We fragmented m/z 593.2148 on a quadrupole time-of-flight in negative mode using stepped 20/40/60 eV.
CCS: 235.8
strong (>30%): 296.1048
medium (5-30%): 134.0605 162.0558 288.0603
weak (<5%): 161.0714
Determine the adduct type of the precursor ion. [2M-H]-
Based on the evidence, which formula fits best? C16H15N3O3
Peak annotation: 296.1048 C16H14N3O3-, 162.0558 C9H8NO2-, 134.0605 C8H8NO-
Which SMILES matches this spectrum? CC(C(=O)NCc1cccnc1)n1c(=O)oc2ccccc21
